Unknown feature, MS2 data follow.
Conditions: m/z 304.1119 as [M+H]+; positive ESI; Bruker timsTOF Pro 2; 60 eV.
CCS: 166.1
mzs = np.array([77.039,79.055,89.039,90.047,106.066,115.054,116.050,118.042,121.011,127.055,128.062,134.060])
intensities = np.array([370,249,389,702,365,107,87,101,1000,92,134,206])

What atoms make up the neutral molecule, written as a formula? C15H17N3O2S
What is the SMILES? CC(SCc1cccc(C(N)=O)c1)c1nc(C2CC2)no1
